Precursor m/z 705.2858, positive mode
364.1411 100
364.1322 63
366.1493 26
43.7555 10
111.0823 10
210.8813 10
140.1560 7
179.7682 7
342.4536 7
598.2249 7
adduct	[2M+Na]+
formula	C17H19N5O3
precursor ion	C34H38N10NaO6+
smiles	O=C(c1ccccn1)N1CCN(C(=O)c2cc3n(n2)CCCO3)CC1
name	1-{5H,6H,7H-pyrazolo[3,2-b][1,3]oxazine-2-carbonyl}-4-(pyridine-2-carbonyl)piperazine
instrument	Bruker timsTOF Pro 2
collision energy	40 eV
ccs	261.1
